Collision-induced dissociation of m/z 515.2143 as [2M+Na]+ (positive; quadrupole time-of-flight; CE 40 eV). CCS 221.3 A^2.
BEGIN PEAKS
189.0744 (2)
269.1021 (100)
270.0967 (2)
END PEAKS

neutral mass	246.1117
formula	C12H14N4O2
smiles	O=C(c1ccoc1)N1CCCCC1c1nc[nH]n1
